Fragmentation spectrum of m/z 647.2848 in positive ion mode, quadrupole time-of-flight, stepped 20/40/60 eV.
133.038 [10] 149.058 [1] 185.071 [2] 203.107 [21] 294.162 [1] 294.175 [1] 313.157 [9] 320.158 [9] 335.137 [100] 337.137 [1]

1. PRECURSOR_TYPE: [2M+Na]+
2. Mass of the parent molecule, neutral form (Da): 312.1474
3. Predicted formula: C18H20N2O3
4. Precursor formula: C36H40N4NaO6+
5. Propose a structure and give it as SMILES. O=C(NC1(c2ccc3c(c2)OCCO3)CCCC1)c1ccc[nH]1
6. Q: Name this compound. N-[1-(2,3-dihydro-1,4-benzodioxin-6-yl)cyclopentyl]-1H-pyrrole-2-carboxamide
